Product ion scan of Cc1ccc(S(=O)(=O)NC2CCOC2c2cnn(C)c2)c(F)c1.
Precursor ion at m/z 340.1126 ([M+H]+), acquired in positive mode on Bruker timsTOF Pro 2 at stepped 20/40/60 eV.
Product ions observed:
(83.0297, 11)
(84.0450, 45) C4H6NO+
(95.0610, 22)
(107.0605, 11) C6H7N2+
(109.0451, 47) C7H6F+
(111.0557, 14) C5H7N2O+
(121.0715, 13)
(125.0403, 20)
(136.0874, 40) C7H10N3+
(151.0871, 13) C8H11N2O+
(157.0121, 63) C7H6FOS+
(167.1058, 100)
(173.0073, 20) C7H6FO2S+
(258.0601, 79) C11H13FNO3S+
(310.1025, 18) C14H17FN3O2S+
(340.1132, 75) C15H19FN3O3S+
